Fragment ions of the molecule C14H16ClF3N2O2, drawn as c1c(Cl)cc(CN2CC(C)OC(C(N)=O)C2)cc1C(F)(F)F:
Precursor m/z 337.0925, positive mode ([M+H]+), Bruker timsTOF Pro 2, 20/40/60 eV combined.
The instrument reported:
138.0279/30,
143.0062/163,
158.0342/94,
193.0031/999,
264.0767/39,
292.0717/315,
337.0933/499
